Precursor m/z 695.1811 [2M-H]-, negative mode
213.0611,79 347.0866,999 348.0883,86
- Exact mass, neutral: 348.0944
- State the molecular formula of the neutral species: C17H17FN2O3S
- What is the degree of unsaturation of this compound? 10
- Instrument: Bruker timsTOF Pro 2
- CE: stepped 20/40/60 eV
- Collision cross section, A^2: 256.5
